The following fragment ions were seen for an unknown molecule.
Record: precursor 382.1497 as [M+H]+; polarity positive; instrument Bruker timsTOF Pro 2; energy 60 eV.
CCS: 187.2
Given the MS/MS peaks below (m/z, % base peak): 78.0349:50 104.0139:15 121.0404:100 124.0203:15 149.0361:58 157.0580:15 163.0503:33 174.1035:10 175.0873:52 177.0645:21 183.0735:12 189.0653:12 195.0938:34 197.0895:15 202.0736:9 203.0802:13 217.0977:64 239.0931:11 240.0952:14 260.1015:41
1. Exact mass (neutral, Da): 381.1413
2. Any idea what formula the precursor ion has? C17H19F3N5O2+
3. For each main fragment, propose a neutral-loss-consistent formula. 260.1015 C11H13F3N3O+; 217.0977 C12H13N2O2+; 149.0361 C7H5N2O2+
4. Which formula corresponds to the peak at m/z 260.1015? C11H13F3N3O+
5. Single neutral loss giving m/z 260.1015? C6H6N2O
6. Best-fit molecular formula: C17H18F3N5O2
7. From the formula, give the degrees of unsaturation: 10
8. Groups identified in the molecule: amide; pyridine; piperidine; imidazole; trifluoromethyl
9. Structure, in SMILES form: Cn1cc(C(F)(F)F)nc1C1CCCN(C(=O)c2ccc(C(N)=O)nc2)C1
